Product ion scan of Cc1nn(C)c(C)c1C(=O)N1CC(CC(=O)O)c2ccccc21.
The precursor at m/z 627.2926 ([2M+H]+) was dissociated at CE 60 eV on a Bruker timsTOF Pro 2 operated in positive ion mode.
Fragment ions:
137.071[999] 138.066[25] 158.060[121] 162.056[193]
Ion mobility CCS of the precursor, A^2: 237.8
